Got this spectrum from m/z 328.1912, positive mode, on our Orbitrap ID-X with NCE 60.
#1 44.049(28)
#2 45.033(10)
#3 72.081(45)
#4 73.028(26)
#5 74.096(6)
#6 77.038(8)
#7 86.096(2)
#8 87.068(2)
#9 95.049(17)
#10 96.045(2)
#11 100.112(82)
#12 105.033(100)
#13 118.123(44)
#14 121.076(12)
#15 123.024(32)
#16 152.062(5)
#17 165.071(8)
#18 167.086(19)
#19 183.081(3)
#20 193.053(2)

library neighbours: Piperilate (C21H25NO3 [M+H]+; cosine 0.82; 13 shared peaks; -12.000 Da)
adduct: [M+H]+
candidate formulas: C12H27ClFN5O2 (+0.6 ppm), C20H25NO3 (+1.5 ppm), C14H31Cl2N3O (-1.5 ppm), C10H23F2N7O3 (+2.7 ppm); 14 CHNOPSFCl formulas within 5 ppm
formula: C20H25NO3
class: Benzene and substituted derivatives / Diphenylmethanes
smiles: CCN(CC)CCOC(=O)C(O)(c1ccccc1)c1ccccc1
name: Benactyzine
